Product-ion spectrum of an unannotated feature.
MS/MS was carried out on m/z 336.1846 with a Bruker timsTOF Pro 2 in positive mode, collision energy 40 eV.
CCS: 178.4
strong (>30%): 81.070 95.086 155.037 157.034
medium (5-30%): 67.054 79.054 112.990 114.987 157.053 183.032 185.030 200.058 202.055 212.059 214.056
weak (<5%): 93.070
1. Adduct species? [M+H]+
2. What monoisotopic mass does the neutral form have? 335.1764
3. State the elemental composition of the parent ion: C18H27ClN3O+
4. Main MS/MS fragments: 212.059 C9H11ClN3O+; 155.037 C7H8ClN2+; 112.990 C4H2ClN2+; 95.086 C7H11+; 81.070 C6H9+
5. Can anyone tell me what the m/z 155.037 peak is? C7H8ClN2+
6. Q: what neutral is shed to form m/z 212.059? C9H16
7. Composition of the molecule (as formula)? C18H26ClN3O
8. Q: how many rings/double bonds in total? 7
9. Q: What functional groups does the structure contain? amide; pyrimidine; aryl chloride
10. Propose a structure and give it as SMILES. CC(C)c1ncc(Cl)c(C(=O)N2CCCCC3CCCCC32)n1
